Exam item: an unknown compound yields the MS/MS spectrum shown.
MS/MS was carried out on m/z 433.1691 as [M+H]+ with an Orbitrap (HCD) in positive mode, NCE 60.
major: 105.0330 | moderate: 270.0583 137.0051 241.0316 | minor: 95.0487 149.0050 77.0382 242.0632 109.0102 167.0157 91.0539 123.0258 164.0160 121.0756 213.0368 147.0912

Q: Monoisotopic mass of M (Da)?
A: 432.1620
Q: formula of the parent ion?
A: C24H25N4O2S+
Q: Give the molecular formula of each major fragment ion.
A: 270.0583 C15H12NO2S+; 241.0316 C14H9O2S+; 137.0051 C7H5OS+; 105.0330 C7H5O+
Q: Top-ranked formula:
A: C24H24N4O2S
Q: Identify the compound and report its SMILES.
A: O=C(c1ccccc1)N1CCc2sc(C(=O)N3CCN(c4ccccn4)CC3)cc2C1
Q: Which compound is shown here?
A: 1-{5-BENZOYL-4H,5H,6H,7H-THIENO[3,2-C]PYRIDINE-2-CARBONYL}-4-(PYRIDIN-2-YL)PIPERAZINE
